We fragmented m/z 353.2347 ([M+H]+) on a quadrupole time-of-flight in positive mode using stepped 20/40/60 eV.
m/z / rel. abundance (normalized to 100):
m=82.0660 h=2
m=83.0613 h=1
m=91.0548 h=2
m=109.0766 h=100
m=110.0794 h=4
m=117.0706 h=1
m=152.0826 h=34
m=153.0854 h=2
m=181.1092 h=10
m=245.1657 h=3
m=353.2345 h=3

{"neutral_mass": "352.2263", "precursor_ion": "C21H29N4O+", "formula": "C21H28N4O", "rdbe": "10", "groups": "urea, benzene ring, pyrazole", "smiles": "O=C(NC(C)c1ccn(C)n1)N1CC2(CCCCC2)C1c1ccccc1", "name": "N-[1-(1-methyl-1H-pyrazol-3-yl)ethyl]-1-phenyl-2-azaspiro[3.5]nonane-2-carboxamide"}
